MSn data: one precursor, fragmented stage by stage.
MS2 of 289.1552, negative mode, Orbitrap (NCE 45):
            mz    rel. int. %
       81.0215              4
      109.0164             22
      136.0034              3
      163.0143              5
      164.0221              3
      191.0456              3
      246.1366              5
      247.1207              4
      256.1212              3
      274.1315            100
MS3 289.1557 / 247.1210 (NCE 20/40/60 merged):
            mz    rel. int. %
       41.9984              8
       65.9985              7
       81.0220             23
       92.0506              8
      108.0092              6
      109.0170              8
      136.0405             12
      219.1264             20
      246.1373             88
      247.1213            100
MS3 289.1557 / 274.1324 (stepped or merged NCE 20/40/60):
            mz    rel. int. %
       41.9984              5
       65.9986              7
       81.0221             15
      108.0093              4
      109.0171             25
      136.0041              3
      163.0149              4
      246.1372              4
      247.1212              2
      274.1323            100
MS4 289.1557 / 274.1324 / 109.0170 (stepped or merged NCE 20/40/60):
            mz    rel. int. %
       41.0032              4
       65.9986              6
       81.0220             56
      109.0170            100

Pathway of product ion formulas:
C16H21N2O3-, minus C2H4N gives C14H17NO3-
C16H21N2O3-, minus CH3 gives C15H18N2O3-, minus C10H15NO gives C5H3NO2-
Ion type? [M-H]-
Q: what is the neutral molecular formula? C16H22N2O3
Annotated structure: COc1c[nH]c(C(=O)NC2CC2C2CCCCC2)cc1=O
